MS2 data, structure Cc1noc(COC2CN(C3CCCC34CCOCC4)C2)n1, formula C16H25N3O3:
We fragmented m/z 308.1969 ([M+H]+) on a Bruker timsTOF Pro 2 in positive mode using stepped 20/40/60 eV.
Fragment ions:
           n         mass    intensity   Annotation
===================================================
           1     308.1973          100  C16H26N3O3+
           2      95.0859           45       C7H11+
           3      93.0703           23        C7H9+
           4     168.1388           22    C10H18NO+
           5     194.1542           22    C12H20NO+
           6     101.0713           21     C4H9N2O+
           7      77.0390           15        C6H5+
           8     239.1756           14
           9      79.0545           13        C6H7+
          10      91.0544           12        C7H7+
          11     170.0931           12   C7H12N3O2+
          12      67.0547           10        C5H7+
          13     137.0966            8      C9H13O+
          14     129.0662            7    C5H9N2O2+
          15     237.1598            7
          16     121.1015            6       C9H13+
Ion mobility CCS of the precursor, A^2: 171.6
